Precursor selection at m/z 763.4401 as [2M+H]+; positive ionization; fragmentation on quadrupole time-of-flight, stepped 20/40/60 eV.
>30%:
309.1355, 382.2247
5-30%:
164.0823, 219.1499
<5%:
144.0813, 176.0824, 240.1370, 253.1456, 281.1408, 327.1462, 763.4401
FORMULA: C21H27N5O2
PRECURSOR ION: C42H55N10O4+
SMILES: Cc1ccc(NCc2cc(-c3cnn(C)c3C)no2)cc1C(=O)N(C)C(C)C
NAME: 5-({[3-(1,5-dimethyl-1H-pyrazol-4-yl)-1,2-oxazol-5-yl]methyl}amino)-N,2-dimethyl-N-(propan-2-yl)benzamide
